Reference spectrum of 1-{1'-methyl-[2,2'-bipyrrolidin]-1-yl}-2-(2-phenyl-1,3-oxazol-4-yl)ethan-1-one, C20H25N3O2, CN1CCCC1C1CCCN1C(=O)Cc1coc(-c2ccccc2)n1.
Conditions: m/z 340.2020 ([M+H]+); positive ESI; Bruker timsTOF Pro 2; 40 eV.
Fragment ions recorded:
abundant [> 30 %]: 124.113 [C8H14N+] 155.155 [C9H19N2+] 186.055 [C11H8NO2+]
less abundant [5–30 %]: 95.086 [C7H11+] 103.055 158.061 [C10H8NO+] 297.161 [C18H21N2O2+] 340.203 [C20H26N3O2+]
